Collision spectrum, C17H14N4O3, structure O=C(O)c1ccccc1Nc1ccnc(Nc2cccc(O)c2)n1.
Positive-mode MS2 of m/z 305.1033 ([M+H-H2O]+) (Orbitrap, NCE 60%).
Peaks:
65.0382|14, 93.0330|5, 111.0436|36, 116.0490|2, 121.0391|16, 134.0596|4, 144.0439|100, 145.0392|8, 163.0498|6, 171.0548|3, 186.0658|5, 213.0768|3, 236.0815|4, 237.0661|3, 287.0928|3, 305.1033|20
